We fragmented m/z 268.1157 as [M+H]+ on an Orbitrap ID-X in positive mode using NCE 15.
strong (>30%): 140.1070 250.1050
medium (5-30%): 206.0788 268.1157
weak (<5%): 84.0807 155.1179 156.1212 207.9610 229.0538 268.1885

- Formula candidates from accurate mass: C11H16F3NO3 (+0.7 ppm), C14H18FNOS (-3.3 ppm), C7H18N5O4P (-4.6 ppm); 7 CHNOPSFCl formulas within 5 ppm
- Write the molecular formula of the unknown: C11H16F3NO3
- Write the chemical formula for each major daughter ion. 250.1050 C11H15F3NO2+, 206.0788 C9H11F3NO+, 140.1070 C8H14NO+
- Deduced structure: O=C(O)CCC1CCCN(C(=O)CC(F)(F)F)C1
